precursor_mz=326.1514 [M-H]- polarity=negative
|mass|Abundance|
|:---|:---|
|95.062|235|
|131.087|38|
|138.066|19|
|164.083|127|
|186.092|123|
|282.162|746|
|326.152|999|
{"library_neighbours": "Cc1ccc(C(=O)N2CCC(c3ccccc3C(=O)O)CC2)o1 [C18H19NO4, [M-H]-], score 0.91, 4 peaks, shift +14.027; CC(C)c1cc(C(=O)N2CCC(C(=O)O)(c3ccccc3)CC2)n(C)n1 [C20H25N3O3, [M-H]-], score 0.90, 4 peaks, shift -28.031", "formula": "C18H21N3O3", "fragments": "282.162 C17H20N3O-; 164.083 C8H10N3O-; 95.062 C5H7N2-", "neutral_losses": "CO2 (carbon dioxide) to 282.162", "groups": "carboxylic acid; amide; benzene ring; piperidine; pyrazole", "smiles": "CCn1ccc(C(=O)N2CCC(c3ccccc3C(=O)O)CC2)n1", "instrument": "Bruker timsTOF Pro 2", "collision_energy": "20/40/60 eV combined", "ccs": "191.7"}
